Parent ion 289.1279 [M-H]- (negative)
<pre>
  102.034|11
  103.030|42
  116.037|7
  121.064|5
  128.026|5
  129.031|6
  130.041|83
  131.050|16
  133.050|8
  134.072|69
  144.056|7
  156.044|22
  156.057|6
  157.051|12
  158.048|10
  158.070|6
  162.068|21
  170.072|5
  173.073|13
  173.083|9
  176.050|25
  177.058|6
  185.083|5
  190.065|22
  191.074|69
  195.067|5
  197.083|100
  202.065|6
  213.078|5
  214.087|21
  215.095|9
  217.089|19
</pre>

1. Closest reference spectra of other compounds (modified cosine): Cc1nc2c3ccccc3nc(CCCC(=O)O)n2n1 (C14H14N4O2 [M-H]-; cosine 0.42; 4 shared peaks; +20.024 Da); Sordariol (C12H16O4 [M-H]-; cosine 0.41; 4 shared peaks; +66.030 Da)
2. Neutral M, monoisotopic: 290.1354
3. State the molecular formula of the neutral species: C12H17F3N4O
4. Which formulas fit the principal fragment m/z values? 191.074 C9H8FN4-, 134.072 C7H8N3-, 130.041 C7H4N3-
5. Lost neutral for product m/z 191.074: C3H8F2O
6. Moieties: methoxy; tertiary amine; pyrrolidine; trifluoromethyl
7. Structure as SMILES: COC1CC(c2nc(C3CC3)n[nH]2)N(CC(F)(F)F)C1
8. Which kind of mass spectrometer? Bruker timsTOF Pro 2
9. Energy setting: 40 eV
10. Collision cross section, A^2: 178.1
